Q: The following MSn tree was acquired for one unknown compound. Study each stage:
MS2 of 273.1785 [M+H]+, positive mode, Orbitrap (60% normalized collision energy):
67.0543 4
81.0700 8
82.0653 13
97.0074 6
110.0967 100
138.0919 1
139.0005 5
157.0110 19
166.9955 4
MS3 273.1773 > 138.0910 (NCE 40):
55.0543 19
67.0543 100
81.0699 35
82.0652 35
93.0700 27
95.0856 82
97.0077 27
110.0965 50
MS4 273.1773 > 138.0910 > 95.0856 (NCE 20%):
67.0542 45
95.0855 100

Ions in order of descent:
C14H23F2N2O+ -(C6H11F2N)-> C8H12NO+ -(CHNO)-> C7H11+
formula	C14H22F2N2O
smiles	CC1(CNC(=O)C23CCCC2NCC3)CC(F)(F)C1
